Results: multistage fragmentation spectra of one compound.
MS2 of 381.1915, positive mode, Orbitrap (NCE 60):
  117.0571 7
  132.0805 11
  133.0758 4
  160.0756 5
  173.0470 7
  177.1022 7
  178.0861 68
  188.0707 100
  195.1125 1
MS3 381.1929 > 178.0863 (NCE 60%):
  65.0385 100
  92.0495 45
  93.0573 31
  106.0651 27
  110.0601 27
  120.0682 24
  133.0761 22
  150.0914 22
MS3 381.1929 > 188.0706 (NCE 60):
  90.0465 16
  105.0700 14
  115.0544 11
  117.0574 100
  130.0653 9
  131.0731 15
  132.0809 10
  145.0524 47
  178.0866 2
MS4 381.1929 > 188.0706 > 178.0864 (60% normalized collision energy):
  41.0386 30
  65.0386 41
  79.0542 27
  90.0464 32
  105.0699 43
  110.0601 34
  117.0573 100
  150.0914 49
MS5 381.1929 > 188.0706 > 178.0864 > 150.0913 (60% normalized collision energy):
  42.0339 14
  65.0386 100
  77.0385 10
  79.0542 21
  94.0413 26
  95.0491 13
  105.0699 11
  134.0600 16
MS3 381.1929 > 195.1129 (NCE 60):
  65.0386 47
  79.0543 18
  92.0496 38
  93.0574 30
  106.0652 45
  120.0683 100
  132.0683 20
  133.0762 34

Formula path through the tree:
C21H25N4O3+ -(C10H15N3O)-> C11H10NO2+
1. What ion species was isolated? [M+H]+
2. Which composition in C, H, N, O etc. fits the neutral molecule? C21H24N4O3
3. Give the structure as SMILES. CC1(C)C(=O)Nc2cc(C(=O)NCc3cccc(N4CCOCC4)n3)ccc21
